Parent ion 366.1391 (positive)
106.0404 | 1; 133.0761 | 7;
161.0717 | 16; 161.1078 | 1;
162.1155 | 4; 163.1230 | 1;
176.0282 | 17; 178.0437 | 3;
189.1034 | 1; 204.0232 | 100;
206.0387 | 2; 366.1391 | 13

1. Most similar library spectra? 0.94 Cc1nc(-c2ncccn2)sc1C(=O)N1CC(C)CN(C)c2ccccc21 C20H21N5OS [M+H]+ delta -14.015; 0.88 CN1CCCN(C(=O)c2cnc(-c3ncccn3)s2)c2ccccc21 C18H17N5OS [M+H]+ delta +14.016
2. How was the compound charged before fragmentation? [M+H]+
3. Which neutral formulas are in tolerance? C19H19N5OS (+2.2 ppm), C10H20ClN9O4 (-2.3 ppm), C14H27Cl2F2NO3 (-4.9 ppm), C15H25Cl2F4N (+4.9 ppm), C12H20FN5O7 (-7.8 ppm); 89 CHNOPSFCl formulas within 10 ppm
4. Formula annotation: C19H19N5OS
5. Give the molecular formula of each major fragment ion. 204.0232 C9H6N3OS+, 178.0437 C8H8N3S+, 176.0282 C8H6N3S+, 162.1155 C10H14N2+, 161.0717 C9H9N2O+, 133.0761 C8H9N2+
6. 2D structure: Cc1nc(-c2ncccn2)sc1C(=O)N1CCCN(C)c2ccccc21
7. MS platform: Bruker timsTOF Pro 2
8. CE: 40 eV
9. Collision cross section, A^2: 182.3
